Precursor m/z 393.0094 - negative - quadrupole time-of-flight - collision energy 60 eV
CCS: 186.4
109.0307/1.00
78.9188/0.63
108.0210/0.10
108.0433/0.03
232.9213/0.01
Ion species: [M-H]-
MolecularFormula: C16H15BrN2O5
Composition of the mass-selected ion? C16H14BrN2O5-
Formula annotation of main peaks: 109.0307 C6H5O2-; 108.0210 C6H4O2-; 78.9188 Br-
Which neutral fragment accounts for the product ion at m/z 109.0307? C10H9BrN2O3
Key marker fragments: 78.9188 = bromide
Does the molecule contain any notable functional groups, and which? amide; benzene ring; furan; aryl bromide
Compound: 2-[(5-bromofuran-2-yl)formamido]-N-[(2,3-dihydro-1,4-benzodioxin-2-yl)methyl]acetamide
Elucidated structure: c1cc(C(=O)NCC(=O)NCC2COc3ccccc3O2)oc1Br
